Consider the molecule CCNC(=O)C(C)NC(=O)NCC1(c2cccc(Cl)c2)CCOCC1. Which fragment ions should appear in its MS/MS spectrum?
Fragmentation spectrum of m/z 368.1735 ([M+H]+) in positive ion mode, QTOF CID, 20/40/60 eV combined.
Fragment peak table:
117.103	100
125.016	7
128.062	2
143.082	4
163.031	3
295.121	2
323.116	12
